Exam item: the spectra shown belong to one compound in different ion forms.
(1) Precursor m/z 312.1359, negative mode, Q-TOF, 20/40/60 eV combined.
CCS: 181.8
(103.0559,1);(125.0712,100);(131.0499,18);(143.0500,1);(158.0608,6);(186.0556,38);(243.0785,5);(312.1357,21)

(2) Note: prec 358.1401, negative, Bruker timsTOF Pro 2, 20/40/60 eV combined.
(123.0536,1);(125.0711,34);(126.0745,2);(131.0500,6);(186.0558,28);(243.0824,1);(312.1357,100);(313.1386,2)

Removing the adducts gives 313.1432 from 312.1359 as [M-H]-, 313.1419 from 358.1401 as [M+HCOO]-.
formula	C17H19N3O3
fragments	from the [M+HCOO]- precursor, 312.1357 C17H18N3O3-, 186.0558 C11H8NO2-, 131.0500 C9H7O-, 125.0711 C6H9N2O-
smiles	Cc1c(CNC(=O)N2CC(=O)N(C3CC3)C2)oc2ccccc12
